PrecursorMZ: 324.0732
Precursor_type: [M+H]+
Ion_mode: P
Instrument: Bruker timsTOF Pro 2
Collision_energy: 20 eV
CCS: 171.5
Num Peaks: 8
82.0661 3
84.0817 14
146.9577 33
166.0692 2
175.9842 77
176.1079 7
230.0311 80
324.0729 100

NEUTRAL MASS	323.0650
PRECURSOR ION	C15H18NO3S2+
FRAGMENTS	230.0311 C9H12NO2S2+; 175.9842 C5H6NO2S2+; 146.9577 C4H3O2S2+
DIAGNOSTIC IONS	84.0817 = tetrahydropyridinium (piperidine type)
FORMULA	C15H17NO3S2
RDBE	8
GROUPS	sulfonamide, benzene ring, piperidine, thiophene
SMILES	O=S(=O)(c1ccsc1)N1CCC(Oc2ccccc2)CC1
